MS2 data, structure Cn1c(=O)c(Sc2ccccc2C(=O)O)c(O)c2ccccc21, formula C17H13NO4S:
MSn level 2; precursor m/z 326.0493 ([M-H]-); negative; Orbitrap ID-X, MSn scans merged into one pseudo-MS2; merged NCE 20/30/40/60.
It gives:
[41.0032, 4]
[131.0376, 48]
[159.0326, 25]
[174.0555, 100]
[282.0592, 3]
[326.0485, 2]
